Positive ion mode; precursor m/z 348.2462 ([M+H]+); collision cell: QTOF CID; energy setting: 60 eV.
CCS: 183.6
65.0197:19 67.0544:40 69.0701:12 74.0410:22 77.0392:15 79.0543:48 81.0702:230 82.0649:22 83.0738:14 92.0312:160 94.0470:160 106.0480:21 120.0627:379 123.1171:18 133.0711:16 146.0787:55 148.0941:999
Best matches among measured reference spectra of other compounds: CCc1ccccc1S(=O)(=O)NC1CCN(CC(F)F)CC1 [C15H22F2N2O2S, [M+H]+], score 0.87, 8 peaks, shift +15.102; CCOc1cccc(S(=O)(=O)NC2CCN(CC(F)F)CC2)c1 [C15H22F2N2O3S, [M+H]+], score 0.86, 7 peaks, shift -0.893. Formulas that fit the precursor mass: C12H29N9O3 (-1.2 ppm), C17H31F2N3O2 (+1.4 ppm), C15H30F5N3 (+8.5 ppm); 16 CHNOPSFCl formulas within 10 ppm. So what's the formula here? C17H31F2N3O2. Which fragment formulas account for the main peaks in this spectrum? 148.0941 C7H12F2N+, 146.0787 C7H10F2N+, 120.0627 C5H8F2N+, 94.0470 C3H6F2N+, 92.0312 C3H4F2N+, 81.0702 C6H9+, 79.0543 C6H7+, 67.0544 C5H7+. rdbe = 3. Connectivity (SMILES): CC(CO)(NC(=O)NC1CCN(CC(F)F)CC1)C1CCCCC1.
